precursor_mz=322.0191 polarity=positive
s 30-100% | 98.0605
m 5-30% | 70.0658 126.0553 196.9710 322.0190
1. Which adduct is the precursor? [M+H]+
2. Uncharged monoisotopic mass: 321.0113
3. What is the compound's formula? C13H12BrN3O2
4. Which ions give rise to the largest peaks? 196.9710 C7H6BrN2+, 98.0605 C5H8NO+, 70.0658 C4H8N+
5. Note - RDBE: 9
6. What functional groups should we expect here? lactam, benzene ring, aryl bromide
7. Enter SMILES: CN1CC(c2nc(-c3ccccc3Br)no2)CC1=O
8. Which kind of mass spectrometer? Bruker timsTOF Pro 2
9. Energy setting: stepped 20/40/60 eV
10. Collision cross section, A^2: 166.5
